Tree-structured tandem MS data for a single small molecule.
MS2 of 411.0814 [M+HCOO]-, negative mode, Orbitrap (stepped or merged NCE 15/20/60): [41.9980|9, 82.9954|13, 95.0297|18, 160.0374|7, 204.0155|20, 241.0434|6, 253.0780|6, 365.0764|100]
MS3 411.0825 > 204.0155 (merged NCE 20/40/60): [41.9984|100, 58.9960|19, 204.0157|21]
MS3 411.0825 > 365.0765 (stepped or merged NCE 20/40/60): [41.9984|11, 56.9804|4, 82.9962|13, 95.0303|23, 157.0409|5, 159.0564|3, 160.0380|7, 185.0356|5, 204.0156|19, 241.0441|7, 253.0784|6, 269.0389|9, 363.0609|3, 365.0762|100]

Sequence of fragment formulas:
C21H16FN2O4S- -(CH2O2)-> C20H14FN2O2S-
{"formula": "C20H15FN2O2S", "smiles": "O=C(Nc1ccc2c(c1)N(C(=O)c1cccs1)CC2)c1ccc(F)cc1"}
